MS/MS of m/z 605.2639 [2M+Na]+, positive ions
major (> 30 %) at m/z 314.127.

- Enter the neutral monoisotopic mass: 291.1372
- Predicted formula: C18H17N3O
- Identify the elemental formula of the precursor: C36H34N6NaO2+
- What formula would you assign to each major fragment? 314.127 C18H17N3NaO+
- Instrument: Bruker timsTOF Pro 2
- Collision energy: 20/40/60 eV combined
- Collision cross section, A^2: 245.5
